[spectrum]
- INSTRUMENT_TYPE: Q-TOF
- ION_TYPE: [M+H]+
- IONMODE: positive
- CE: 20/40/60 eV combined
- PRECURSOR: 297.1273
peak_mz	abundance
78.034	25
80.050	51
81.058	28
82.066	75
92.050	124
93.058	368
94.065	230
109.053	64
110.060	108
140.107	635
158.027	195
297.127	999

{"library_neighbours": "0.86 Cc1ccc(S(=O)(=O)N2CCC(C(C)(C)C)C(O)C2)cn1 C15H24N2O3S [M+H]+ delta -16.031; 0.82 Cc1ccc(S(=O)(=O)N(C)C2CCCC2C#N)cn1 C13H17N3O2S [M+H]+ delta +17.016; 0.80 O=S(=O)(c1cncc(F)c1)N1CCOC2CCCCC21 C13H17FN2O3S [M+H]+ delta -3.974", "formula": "C14H20N2O3S", "name": "2-methyl-5-{[3-(oxolan-3-yl)pyrrolidin-1-yl]sulfonyl}pyridine", "smiles": "Cc1ccc(S(=O)(=O)N2CCC(C3CCOC3)C2)cn1"}
